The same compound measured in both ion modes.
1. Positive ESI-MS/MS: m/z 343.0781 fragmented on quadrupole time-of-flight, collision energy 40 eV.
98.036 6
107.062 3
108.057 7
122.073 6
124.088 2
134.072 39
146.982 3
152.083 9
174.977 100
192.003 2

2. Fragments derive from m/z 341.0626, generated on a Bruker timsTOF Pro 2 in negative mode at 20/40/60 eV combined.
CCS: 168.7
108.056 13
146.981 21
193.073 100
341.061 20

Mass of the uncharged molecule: 342.0708 from 343.0781 as [M+H]+; 342.0699 from 341.0626 as [M-H]-.
- What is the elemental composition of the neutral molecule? C14H13ClF2N4O2
- Which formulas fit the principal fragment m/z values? from the [M-H]- precursor, 193.073 C8H9N4O2-; 146.981 C6H2ClF2-; 108.056 C5H6N3-
- 2D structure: O=C(NCC1CCC(c2ncn[nH]2)O1)c1c(F)ccc(F)c1Cl
